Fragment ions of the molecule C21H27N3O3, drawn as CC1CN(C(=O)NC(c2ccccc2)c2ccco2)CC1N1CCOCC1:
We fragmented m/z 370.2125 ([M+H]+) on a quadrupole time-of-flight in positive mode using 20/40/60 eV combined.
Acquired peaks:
127.0545:6[C10H7+] 128.0626:17[C10H8+] 129.0701:11[C10H9+] 157.0657:100[C11H9O+] 197.1293:3[C10H17N2O2+] 302.1868:3[C17H24N3O2+]
Collision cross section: 184.6
